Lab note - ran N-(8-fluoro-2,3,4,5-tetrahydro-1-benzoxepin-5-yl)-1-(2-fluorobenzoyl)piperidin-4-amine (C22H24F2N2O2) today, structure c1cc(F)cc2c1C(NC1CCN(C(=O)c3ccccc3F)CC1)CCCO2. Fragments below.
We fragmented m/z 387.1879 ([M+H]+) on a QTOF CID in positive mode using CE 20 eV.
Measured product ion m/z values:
123.0245 23 C7H4FO+
165.0716 720
206.0984 164
223.1246 999 C12H16FN2O+
CCS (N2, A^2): 186.5
